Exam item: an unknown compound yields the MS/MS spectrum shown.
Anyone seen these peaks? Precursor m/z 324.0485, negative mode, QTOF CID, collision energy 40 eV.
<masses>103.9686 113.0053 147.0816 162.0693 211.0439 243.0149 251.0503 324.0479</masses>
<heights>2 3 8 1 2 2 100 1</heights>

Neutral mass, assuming [M-H]-: 324.0485 + 1.0073 = 325.0558 Da.
The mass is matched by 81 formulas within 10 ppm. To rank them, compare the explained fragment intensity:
C7H14F3N3O6S +0.7 ppm, 100%
C13H15N3O3S2 +0.9 ppm, 100%
C10H11ClF3N5O2 +1.4 ppm, 100%
C9H11F3N5O3P +1.9 ppm, 100%
C10H16FN3O4S2 -2.6 ppm, 100%
Result: C13H15N3O3S2 (+0.9 ppm, RDBE 8). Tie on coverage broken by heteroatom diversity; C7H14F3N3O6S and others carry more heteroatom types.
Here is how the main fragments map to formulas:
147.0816 C10H11O-, loss of C3H3N3O2S2
113.0053 C5H5OS-, loss of C8H9N3O2S
Fragments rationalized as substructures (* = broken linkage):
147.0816 *c1cccc2c1OC(C)(C)C2
Candidate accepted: Cc1nnc(NS(=O)(=O)c2cccc3c2OC(C)(C)C3)s1, C13H15N3O3S2.
